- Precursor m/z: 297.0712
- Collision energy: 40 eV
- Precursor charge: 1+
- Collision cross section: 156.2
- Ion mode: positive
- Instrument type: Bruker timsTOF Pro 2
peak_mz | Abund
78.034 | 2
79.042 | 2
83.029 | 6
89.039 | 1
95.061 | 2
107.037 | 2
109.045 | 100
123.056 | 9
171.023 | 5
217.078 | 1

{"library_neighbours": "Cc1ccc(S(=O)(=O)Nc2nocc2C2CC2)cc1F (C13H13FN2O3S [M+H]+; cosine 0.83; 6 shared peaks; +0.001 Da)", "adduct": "[M+H]+", "candidate_formulas": "C13H13FN2O3S (+2.8 ppm), C21H12S (-6.9 ppm), C6H13F4N4O3P (-7.5 ppm); 60 CHNOPSFCl formulas within 10 ppm", "formula": "C13H13FN2O3S", "fragments": "123.056 C6H7N2O+; 109.045 C7H6F+", "smiles": "COc1cccnc1NS(=O)(=O)Cc1cccc(F)c1"}
